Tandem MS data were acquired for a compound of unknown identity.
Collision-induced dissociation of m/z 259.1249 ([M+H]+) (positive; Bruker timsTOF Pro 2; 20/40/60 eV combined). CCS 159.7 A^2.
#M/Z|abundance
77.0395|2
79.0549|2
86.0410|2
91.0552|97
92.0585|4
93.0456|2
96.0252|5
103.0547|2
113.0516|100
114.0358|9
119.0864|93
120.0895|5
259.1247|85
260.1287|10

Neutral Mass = 258.1168
Formula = C15H15FN2O
Rdbe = 9
Groups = amide, benzene ring, pyridine, aryl fluoride
Smiles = CC(C)(C(=O)Nc1ccncc1F)c1ccccc1
